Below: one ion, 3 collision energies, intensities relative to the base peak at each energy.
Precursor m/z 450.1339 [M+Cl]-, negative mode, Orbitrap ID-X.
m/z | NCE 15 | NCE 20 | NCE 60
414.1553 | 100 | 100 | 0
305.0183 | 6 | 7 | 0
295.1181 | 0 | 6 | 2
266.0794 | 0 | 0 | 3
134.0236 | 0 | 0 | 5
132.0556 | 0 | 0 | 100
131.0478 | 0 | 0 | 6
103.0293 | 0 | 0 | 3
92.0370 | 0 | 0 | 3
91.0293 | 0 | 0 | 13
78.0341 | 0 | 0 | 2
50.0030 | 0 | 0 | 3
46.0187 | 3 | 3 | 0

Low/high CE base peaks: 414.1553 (C23H20N5O3-) / 132.0556 (C7H6N3-).
fragments	414.1553 C23H20N5O3-; 132.0556 C7H6N3-
formula	C23H21N5O3
smiles	CCOc1ccc(NC(=O)Cc2nnc3ccc(C(=O)Nc4ccccc4)cn23)cc1
name	3-{[(4-ETHOXYPHENYL)CARBAMOYL]METHYL}-N-PHENYL-[1,2,4]TRIAZOLO[4,3-A]PYRIDINE-6-CARBOXAMIDE
